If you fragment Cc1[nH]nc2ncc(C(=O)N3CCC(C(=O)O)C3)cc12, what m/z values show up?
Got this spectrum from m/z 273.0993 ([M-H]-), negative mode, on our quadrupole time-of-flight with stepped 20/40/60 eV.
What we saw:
+++ above 30% of base peak:
132.056	229.109	273.099
++ 5-30%:
106.040	175.062
